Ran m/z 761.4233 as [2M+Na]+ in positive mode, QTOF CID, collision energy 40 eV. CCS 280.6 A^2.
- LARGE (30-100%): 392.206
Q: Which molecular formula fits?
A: C20H27N5O2
Q: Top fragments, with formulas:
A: 392.206 C20H27N5NaO2+
Q: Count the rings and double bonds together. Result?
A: 10
